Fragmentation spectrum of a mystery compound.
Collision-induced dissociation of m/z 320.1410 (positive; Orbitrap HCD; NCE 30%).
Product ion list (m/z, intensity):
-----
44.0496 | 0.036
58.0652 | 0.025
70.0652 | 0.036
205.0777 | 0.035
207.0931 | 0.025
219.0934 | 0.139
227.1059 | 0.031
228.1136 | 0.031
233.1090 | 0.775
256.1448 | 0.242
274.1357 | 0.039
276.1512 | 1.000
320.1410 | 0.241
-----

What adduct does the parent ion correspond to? [M+H]+. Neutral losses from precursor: CO2 (carbon dioxide) to 276.1512; CH2O2 (formic acid (or H2O + CO)) to 274.1357. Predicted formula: C16H18FN3O3. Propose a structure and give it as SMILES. CCn1cc(C(=O)O)c(=O)c2cc(F)c(N3CCNCC3)cc21. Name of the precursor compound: norfloxacin.
